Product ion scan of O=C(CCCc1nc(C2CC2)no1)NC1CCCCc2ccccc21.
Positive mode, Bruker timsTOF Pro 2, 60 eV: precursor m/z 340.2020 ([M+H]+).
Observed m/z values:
77.039:36[C6H5+] 91.055:881[C7H7+] 103.055:126[C8H7+] 105.071:553[C8H9+] 115.055:356[C9H7+] 116.063:247[C9H8+] 117.071:999[C9H9+] 128.063:130[C10H8+] 129.070:193[C10H9+] 130.078:500[C10H10+] 143.086:157[C11H11+] 145.102:583[C11H13+]
